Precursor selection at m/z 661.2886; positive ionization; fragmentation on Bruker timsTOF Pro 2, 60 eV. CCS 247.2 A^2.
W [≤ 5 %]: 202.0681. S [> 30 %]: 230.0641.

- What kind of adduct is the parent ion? [2M+H]+
- Anyone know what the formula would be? C18H22N2O2S
- Top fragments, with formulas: 230.0641 C13H12NOS+
- In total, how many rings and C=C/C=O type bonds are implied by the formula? 9
- Write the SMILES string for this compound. O=C(c1c(-n2cccc2)sc2c1CCCC2)N1CCC(O)CC1
